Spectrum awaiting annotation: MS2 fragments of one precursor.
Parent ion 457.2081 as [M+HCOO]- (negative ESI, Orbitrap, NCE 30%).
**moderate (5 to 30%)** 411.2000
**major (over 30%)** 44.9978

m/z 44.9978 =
CHO2-
So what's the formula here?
C21H32O8
What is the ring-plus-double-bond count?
6
Based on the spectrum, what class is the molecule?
Lipids and lipid-like molecules > Prenol lipids > Terpene lactones
Natural-product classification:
Terpenoids; Sesquiterpenoids
Any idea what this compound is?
sonchuside A
Structure, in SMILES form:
CC1=CCC(OC2OC(CO)C(O)C(O)C2O)C(C)=CC2OC(=O)C(C)C2CC1
Dominant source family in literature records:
Asteraceae
